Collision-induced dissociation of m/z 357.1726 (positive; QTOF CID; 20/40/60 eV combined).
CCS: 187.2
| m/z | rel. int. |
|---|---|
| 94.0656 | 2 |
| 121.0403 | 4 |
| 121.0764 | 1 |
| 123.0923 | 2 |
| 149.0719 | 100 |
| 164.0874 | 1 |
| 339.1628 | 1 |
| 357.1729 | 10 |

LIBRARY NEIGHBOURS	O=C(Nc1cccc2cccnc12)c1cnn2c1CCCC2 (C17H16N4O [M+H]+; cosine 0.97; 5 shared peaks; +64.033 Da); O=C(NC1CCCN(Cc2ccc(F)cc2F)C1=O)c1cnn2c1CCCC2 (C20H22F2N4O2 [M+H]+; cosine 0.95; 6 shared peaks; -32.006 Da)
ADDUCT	[M+H]+
CANDIDATE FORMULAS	C19H21FN4O2 (+1.3 ppm), C17H26FN2O3P (-3.3 ppm), C19H30ClO2P (-5.3 ppm), C12H26F2N6S2 (+7.0 ppm), C24H21FN2 (-10.0 ppm); 61 CHNOPSFCl formulas within 10 ppm
FORMULA	C19H21FN4O2
RDBE	11
SMILES	c1ccc(F)c(N2CCCC(NC(=O)c3cnn4c3CCCC4)C2=O)c1
